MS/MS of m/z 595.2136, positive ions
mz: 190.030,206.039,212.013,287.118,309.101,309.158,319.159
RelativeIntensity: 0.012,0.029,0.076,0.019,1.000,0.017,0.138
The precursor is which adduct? [2M+Na]+. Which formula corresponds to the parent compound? C16H15FN2O2. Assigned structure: c1(F)ccc2nc(O)c(C(=O)N3CC4CCC4C3)cc2c1. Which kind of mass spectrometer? Bruker timsTOF Pro 2. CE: 60 eV. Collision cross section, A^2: 249.2.
